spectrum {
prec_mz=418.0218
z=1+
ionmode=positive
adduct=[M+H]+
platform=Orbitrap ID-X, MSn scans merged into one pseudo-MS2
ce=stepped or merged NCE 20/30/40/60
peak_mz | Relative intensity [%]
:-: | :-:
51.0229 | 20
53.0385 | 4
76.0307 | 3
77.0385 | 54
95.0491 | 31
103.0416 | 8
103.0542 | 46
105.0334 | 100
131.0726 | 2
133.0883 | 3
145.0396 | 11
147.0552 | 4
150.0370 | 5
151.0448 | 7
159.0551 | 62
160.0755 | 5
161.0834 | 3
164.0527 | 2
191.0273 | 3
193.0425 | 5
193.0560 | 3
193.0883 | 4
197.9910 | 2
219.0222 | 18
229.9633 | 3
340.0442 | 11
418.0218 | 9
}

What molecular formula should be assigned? C18H16BrN3O2S
Structure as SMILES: Cc1cc(Br)cc(C)c1NC(=O)Cn1nc(-c2ccccc2)oc1=S
